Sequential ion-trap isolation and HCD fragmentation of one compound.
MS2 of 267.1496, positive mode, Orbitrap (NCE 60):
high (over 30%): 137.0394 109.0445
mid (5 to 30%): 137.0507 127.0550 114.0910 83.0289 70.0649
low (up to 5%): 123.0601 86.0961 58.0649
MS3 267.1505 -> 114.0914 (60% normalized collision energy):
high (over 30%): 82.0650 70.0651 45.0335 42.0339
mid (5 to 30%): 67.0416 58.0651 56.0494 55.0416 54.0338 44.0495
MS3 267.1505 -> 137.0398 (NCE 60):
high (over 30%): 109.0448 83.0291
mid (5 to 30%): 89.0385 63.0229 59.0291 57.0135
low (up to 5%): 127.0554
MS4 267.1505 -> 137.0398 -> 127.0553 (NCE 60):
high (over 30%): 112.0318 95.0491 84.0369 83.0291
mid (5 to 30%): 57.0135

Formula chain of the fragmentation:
C14H20FN2O2+ -(C8H8FNO)-> C6H12NO+
C14H20FN2O2+ -(C6H14N2O)-> C8H6FO+
1. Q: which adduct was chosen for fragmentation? [M+H]+
2. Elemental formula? C14H19FN2O2
3. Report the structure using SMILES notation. Cc1cc(C(=O)NCC2CN(C)CCO2)ccc1F
